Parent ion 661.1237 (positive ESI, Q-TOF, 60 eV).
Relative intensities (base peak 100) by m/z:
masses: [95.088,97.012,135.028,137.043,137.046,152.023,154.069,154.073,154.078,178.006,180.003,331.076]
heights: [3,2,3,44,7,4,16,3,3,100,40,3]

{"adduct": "[2M+H]+", "formula": "C17H15ClN2OS", "rdbe": "11", "smiles": "O=C(c1[nH]c2ccccc2c1Cl)N1CC(Cc2ccsc2)C1"}
